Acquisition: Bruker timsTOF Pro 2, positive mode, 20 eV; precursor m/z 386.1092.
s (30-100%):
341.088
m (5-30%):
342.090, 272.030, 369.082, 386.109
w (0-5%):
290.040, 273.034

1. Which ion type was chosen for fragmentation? [M+H]+
2. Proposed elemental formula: C18H16FN5O2S
3. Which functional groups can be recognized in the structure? amide; benzene ring; pyrrolidine; thiophene; aryl fluoride
4. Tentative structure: NC(=O)C1CCCN1C(=O)c1nc(-c2cccs2)n(-c2ccc(F)cc2)n1
